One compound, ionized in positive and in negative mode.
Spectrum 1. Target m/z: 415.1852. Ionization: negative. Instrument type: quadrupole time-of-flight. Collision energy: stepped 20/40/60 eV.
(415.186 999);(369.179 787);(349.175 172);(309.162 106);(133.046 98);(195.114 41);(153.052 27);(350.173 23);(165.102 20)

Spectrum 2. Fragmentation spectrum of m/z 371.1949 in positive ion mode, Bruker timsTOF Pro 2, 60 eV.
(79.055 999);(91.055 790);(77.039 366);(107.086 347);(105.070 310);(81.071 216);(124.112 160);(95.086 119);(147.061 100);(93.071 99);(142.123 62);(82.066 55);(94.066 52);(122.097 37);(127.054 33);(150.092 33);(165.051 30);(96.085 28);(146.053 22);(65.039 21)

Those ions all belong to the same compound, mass 370.1870 from 415.1852 as [M+HCOO]-, 370.1876 from 371.1949 as [M+H]+.
Molecular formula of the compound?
C19H25F3N2O2
Write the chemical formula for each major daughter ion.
from the [M+H]+ precursor, 107.086 C8H11+; 105.070 C8H9+; 91.055 C7H7+; 79.055 C6H7+; 77.039 C6H5+
Best-matching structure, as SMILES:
O=C(NCC(Cc1ccccc1)C(F)(F)F)N1CC2CCC1C(CO)C2
